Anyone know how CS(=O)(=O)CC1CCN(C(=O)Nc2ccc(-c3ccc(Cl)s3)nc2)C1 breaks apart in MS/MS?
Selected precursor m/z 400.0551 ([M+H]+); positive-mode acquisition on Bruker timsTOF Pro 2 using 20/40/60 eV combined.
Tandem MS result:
Peak	m/z	rel_int	assignment
1	158.0483	5
2	164.0750	10	C6H14NO2S+
3	201.0126	4	C10H5N2OS+
4	202.0205	19
5	236.9893	100	C10H6ClN2OS+
6	400.0552	44	C16H19ClN3O3S2+
